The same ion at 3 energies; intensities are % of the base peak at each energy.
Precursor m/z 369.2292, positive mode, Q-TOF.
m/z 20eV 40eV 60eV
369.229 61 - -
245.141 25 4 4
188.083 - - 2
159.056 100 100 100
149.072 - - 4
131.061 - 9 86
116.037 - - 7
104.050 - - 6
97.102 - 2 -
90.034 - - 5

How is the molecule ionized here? [M+H]+
Which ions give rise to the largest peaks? 245.141 C13H17N4O+; 159.056 C9H7N2O+; 131.061 C8H7N2+
Which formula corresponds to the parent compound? C21H28N4O2
Annotation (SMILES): Cn1cnc2cc(C(=O)N3CCN(C(=O)CC4CCCCC4)CC3)ccc21
